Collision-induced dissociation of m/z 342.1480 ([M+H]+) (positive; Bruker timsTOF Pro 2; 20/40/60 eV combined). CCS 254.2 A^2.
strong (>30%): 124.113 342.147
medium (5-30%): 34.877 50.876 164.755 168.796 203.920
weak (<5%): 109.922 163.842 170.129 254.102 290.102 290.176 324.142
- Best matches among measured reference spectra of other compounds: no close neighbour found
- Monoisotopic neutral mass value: 341.1409
- Composition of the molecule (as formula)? C15H23N3O4S
- Assign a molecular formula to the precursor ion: C15H24N3O4S+
- What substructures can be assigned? amide; secondary amine; sulfonamide; piperidine; furan
- Output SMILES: CS(=O)(=O)NCc1ccc(C(=O)NC2CC2C2CCNCC2)o1
